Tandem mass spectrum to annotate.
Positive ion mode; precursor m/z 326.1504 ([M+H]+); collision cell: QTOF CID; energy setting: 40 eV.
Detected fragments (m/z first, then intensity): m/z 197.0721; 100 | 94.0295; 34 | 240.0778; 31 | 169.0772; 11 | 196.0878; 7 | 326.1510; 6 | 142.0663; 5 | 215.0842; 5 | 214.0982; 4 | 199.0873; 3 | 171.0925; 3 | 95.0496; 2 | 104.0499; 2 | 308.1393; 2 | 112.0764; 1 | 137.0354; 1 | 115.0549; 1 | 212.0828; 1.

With [M+H]+ as the ion type, we get M = 326.1504 - 1.0073 = 325.1431.
Of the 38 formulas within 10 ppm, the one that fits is C18H19N3O3 (+1.5 ppm, RDBE 11).
Key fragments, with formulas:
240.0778 C13H10N3O2+, loss of C5H10O
214.0982 C12H12N3O+, loss of C6H8O2
197.0721 C12H9N2O+, loss of C6H11NO2
196.0878 C12H10N3+, loss of C6H10O3
169.0772 C11H9N2+, loss of C7H11NO3
94.0295 C5H4NO+, loss of C13H16N2O2
Rough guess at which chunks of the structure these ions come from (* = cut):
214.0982 *NC(=O)c1cnc(-c2ccccc2)nc1C
197.0721 *C(=O)c1cnc(-c2ccccc2)nc1C
169.0772 *c1cnc(-c2ccccc2)nc1C
The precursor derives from rac-(1R,2S)-2-(4-methyl-2-phenylpyrimidine-5-amido)cyclopentane-1-carboxylic acid (C18H19N3O3), SMILES Cc1nc(-c2ccccc2)ncc1C(=O)NC1CCCC1C(=O)O.
